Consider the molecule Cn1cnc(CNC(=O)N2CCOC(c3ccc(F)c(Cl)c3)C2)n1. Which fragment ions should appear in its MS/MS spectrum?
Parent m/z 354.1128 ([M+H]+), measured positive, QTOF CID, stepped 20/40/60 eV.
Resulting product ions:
354.1128	363
216.0588	916
198.0486	116
172.0327	95
148.0572	113
143.0061	112
139.0621	927
96.0564	999
